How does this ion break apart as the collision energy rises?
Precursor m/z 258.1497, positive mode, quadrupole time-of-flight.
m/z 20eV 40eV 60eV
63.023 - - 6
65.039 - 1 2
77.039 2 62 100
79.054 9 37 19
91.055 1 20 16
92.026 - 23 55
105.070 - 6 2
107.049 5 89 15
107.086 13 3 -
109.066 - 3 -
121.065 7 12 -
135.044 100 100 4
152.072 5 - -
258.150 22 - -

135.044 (C8H7O2+) is most intense at low collision energy but is overtaken by 77.039 (C6H5+) at high collision energy.
Q: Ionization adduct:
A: [M+H-H2O]+
Q: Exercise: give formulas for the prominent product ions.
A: 135.044 C8H7O2+, 121.065 C8H9O+, 107.086 C8H11+, 107.049 C7H7O+, 92.026 C6H4O+, 91.055 C7H7+, 79.054 C6H7+, 77.039 C6H5+
Q: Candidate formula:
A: C16H21NO3
Q: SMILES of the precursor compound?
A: COc1cccc(C(=O)NCC2CC23CCOCC3)c1
Q: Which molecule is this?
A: 3-methoxy-N-({6-oxaspiro[2.5]octan-1-yl}methyl)benzamide
